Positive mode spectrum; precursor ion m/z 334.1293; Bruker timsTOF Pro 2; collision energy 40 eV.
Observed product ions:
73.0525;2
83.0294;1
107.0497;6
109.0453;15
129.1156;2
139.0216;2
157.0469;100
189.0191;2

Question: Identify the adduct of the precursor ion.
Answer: [M+H]+
Question: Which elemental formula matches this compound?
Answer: C15H21F2NO3S
Question: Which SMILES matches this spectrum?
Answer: C(c1cccc(OC(F)F)c1)S(=O)C(C)C(=O)NC(C)(C)C
